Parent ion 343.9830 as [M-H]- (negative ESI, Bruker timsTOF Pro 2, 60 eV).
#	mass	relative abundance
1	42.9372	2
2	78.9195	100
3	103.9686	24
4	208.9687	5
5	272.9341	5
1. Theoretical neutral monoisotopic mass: 344.9895
2. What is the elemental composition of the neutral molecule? C10H12BrN5O2S
3. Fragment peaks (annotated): 78.9195 Br-
4. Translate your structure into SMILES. Cc1c(Br)cccc1S(=O)(=O)NCc1nnn(C)n1
